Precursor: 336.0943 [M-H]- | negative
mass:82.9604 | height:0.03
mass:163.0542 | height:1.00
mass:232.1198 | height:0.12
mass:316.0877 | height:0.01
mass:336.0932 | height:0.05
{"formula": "C11H17F2N5O3S", "smiles": "CNS(=O)(=O)C1CCN(C(=O)Nc2cnn(C)c2C(F)F)C1", "instrument": "Orbitrap ID-X", "collision_energy": "NCE 15%"}
